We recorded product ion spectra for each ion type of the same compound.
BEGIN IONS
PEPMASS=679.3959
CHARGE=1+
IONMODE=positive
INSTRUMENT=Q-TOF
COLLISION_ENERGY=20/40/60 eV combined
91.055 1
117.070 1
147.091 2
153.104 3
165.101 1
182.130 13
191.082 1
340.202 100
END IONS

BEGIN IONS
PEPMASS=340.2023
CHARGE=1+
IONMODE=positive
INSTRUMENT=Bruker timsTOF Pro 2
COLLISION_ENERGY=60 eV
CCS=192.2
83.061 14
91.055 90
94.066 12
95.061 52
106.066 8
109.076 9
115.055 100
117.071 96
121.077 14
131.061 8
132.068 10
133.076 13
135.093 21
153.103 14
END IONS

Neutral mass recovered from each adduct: 339.1943 from 679.3959 as [2M+H]+; 339.1950 from 340.2023 as [M+H]+.
1. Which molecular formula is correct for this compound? C20H25N3O2
2. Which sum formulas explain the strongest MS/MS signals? from the [M+H]+ precursor, 135.093 C8H11N2+, 117.071 C9H9+, 115.055 C9H7+, 95.061 C5H7N2+, 91.055 C7H7+
3. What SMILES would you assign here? Cn1cc(C2CN(C(=O)CCC=Cc3ccccc3)CC2CO)cn1
